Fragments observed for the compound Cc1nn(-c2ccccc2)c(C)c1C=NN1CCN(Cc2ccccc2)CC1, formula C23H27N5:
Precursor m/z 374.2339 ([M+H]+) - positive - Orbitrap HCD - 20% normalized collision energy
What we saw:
175.123	100	C11H15N2+
185.108	20	C12H13N2+
374.234	18	C23H28N5+
177.139	13	C11H17N2+
146.097	9	C10H12N+
132.081	9	C9H10N+
176.131	7	C11H16N2+
72.081	6	C4H10N+
134.097	5	C9H12N+
91.054	2	C7H7+
